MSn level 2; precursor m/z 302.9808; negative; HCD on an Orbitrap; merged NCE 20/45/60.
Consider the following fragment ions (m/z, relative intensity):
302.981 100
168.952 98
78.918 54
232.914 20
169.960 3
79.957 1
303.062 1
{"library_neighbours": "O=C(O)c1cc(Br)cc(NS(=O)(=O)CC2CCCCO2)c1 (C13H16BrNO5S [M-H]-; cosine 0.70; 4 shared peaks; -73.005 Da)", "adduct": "[M-H]-", "neutral_mass": "303.9881", "formula": "C10H13BrN2O2S", "precursor_ion": "C10H12BrN2O2S-", "diagnostic_ions": "78.918 = bromide", "class": "Sulfanilides", "smiles": "O=S(=O)(Nc1ccc(Br)cc1)N1CCCC1", "name": "N-(4-bromophenyl)pyrrolidine-1-sulfonamide"}
